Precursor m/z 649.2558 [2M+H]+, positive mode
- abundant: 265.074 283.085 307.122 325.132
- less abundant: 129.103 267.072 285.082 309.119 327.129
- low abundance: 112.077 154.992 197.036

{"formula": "C16H21ClN2O3", "smiles": "CC(C)Oc1ccc(Cl)cc1C(=O)NCC1CCCC(=O)N1", "instrument": "Bruker timsTOF Pro 2", "collision_energy": "40 eV", "ccs": "238.7"}
